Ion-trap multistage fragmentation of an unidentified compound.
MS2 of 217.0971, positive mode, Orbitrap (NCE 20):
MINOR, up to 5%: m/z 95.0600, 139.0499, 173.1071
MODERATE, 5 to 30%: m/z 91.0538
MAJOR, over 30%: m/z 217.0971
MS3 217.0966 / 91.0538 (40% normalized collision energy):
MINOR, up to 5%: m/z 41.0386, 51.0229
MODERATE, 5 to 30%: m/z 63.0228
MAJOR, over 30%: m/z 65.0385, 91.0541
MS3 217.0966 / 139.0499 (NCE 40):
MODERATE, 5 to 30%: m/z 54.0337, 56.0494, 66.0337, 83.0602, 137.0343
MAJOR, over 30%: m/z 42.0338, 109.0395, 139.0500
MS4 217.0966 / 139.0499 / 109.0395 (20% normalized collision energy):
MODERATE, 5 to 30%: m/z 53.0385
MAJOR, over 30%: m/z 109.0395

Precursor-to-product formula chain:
C12H13N2O2+, minus C5H6N2O2 gives C7H7+
C12H13N2O2+, minus C6H6 gives C6H7N2O2+, minus CH2O gives C5H5N2O+
What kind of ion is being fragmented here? [M+H]+. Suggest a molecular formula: C12H12N2O2. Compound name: 5-benzyl-1-methyl-1H-pyrazole-4-carboxylic acid. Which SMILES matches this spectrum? Cn1ncc(C(=O)O)c1Cc1ccccc1.
